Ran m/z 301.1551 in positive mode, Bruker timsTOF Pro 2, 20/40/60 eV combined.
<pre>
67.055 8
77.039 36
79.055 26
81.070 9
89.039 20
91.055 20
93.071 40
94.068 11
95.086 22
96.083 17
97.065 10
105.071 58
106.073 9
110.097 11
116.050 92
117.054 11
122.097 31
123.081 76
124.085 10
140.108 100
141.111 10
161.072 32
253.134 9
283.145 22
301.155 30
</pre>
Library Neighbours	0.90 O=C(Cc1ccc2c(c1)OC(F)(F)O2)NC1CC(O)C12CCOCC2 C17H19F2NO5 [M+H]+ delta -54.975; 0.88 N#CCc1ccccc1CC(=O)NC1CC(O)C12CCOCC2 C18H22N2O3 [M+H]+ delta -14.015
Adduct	[M+H]+
Neutral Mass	300.1474
Formula	C17H20N2O3
Fragments	161.072 C9H9N2O+; 140.108 C8H14NO+; 123.081 C8H11O+; 122.097 C8H12N+; 116.050 C8H6N+; 105.071 C8H9+; 93.071 C7H9+; 77.039 C6H5+
Groups	amide, alcohol, nitrile, benzene ring
Smiles	N(C(=O)Cc1cccc(C#N)c1)C1CC(O)C12CCOCC2
Name	2-(3-cyanophenyl)-N-[(1R,3R)-3-hydroxy-7-oxaspiro[3.5]nonan-1-yl]acetamide
